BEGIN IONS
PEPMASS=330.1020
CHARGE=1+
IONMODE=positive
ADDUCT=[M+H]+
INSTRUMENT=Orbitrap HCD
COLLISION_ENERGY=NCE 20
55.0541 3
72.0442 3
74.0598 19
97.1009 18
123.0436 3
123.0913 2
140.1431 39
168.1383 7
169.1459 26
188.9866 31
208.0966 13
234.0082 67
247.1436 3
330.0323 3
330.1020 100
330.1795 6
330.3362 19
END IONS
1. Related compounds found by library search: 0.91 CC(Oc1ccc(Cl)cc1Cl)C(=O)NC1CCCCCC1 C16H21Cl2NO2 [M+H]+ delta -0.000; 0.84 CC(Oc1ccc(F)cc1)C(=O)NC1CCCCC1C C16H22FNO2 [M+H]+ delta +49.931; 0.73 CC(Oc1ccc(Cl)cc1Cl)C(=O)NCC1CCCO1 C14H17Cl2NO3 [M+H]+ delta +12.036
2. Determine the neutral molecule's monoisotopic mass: 329.0949
3. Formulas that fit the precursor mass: C16H21Cl2NO2 (-0.6 ppm), C12H19ClF3N3S (+2.1 ppm), C9H21Cl2N7S (-2.7 ppm), C12H16FN5O3S (-3.2 ppm), C14H19NO6S (+4.3 ppm); 31 CHNOPSFCl formulas within 5 ppm
4. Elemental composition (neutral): C16H21Cl2NO2
5. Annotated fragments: 234.0082 C9H10Cl2NO2+; 188.9866 C8H7Cl2O+; 169.1459 C10H19NO+; 140.1431 C9H18N+; 74.0598 C3H8NO+
6. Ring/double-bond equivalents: 6
7. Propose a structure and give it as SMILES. CC(Oc1ccc(Cl)cc1Cl)C(=O)NC1CCCCC1C
